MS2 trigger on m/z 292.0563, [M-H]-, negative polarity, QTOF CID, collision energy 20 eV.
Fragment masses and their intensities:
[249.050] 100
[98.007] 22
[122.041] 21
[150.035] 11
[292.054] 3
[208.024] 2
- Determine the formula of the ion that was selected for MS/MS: C13H11FN3O2S-
- Annotated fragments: 249.050 C12H10FN2OS-; 122.041 C7H5FN-; 98.007 C4H4NS-
- Neutral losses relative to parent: CHNO (isocyanic acid) to 249.050
- Molecular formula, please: C13H12FN3O2S
- 2D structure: Cc1nscc1C(=O)NC(C(N)=O)c1ccc(F)cc1
